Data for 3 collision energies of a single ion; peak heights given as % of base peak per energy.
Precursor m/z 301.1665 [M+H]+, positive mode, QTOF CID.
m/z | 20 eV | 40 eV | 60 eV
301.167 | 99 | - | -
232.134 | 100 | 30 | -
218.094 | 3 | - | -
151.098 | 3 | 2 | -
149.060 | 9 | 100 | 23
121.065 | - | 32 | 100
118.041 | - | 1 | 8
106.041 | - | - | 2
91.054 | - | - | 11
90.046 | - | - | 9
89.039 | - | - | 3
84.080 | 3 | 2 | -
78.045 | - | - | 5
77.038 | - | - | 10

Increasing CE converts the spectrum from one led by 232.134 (C14H18NO2+) to one led by 121.065 (C8H9O+).
1. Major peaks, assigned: 232.134 C14H18NO2+, 149.060 C9H9O2+, 121.065 C8H9O+, 91.054 C7H7+, 77.038 C6H5+
2. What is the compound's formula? C16H20N4O2
3. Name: methyl 4-{[2-(4H-1,2,4-triazol-3-yl)piperidin-1-yl]methyl}benzoate
4. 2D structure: COC(=O)c1ccc(CN2CCCCC2c2nnc[nH]2)cc1
